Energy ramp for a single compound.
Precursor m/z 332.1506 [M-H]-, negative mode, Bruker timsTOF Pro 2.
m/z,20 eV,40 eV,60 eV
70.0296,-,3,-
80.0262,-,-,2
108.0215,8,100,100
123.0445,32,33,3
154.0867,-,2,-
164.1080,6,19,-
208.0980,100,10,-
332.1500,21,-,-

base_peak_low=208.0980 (C11H14NO3-); base_peak_high=108.0215 (C6H4O2-)
1. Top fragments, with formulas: 208.0980 C11H14NO3-; 164.1080 C10H14NO-; 123.0445 C7H7O2-; 108.0215 C6H4O2-
2. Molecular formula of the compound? C18H23NO5
3. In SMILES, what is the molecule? COc1ccccc1OCCC(=O)N1CC2CCCC2(C(=O)O)C1
